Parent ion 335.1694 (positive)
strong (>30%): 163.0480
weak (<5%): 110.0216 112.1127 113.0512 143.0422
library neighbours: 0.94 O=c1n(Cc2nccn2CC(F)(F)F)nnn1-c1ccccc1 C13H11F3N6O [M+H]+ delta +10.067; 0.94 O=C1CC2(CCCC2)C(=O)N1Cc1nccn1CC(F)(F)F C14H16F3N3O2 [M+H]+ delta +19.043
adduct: [M+H]+
candidate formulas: C14H21F3N4O2 (+1.4 ppm), C10H23N8O3P (-2.8 ppm), C17H20F2N4O (+4.8 ppm), C13H25F3O6 (+5.4 ppm), C13H23FN4O5 (-9.4 ppm); 38 CHNOPSFCl formulas within 10 ppm
formula: C14H21F3N4O2
precursor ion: C14H22F3N4O2+
smiles: CC1CN(C(=O)NCc2nccn2CC(F)(F)F)CC(C)(C)O1
instrument: Bruker timsTOF Pro 2
collision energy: 60 eV
ccs: 178.0
